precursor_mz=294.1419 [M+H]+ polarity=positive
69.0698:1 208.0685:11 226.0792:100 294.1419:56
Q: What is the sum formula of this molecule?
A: C15H17F2N3O
Q: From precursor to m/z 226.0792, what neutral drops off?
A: C5H8
Q: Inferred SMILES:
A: OCCN(c1cnc2cc(F)c(F)cc2n1)C1CCCC1
Q: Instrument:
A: Bruker timsTOF Pro 2
Q: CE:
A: 20 eV
Q: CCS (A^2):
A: 164.6
